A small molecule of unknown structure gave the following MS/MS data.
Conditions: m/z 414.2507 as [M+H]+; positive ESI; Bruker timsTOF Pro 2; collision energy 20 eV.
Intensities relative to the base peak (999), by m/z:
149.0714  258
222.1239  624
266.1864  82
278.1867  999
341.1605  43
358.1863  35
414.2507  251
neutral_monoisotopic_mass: 413.2427. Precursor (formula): C22H32N5O3+. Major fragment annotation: 278.1867 C15H24N3O2+, 222.1239 C11H16N3O2+, 149.0714 C8H9N2O+. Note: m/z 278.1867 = C15H24N3O2+. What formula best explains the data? C22H31N5O3. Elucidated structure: C(=O)(NCC1CC(=O)N(C(C)(C)C)C1c1cnn(CCOC)c1)c1cccc(C)n1.
